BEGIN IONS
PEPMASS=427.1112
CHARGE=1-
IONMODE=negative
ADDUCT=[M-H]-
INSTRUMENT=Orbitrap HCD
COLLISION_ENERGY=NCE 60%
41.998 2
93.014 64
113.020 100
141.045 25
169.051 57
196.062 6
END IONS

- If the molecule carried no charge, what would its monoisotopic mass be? 428.1197
- Provide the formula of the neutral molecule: C23H14F2N6O
- formula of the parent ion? C23H13F2N6O-
- What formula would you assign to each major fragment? 196.062 C10H6N5-, 113.020 C6H3F2-, 93.014 C6H2F-
- Any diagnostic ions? 41.998 = cyanate
- Structural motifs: amide; benzene ring; pyridine; aryl fluoride
- Predicted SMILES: O=C(Nc1cccc(-c2ccc3nnc(-c4ccncc4)n3n2)c1)c1c(F)cccc1F
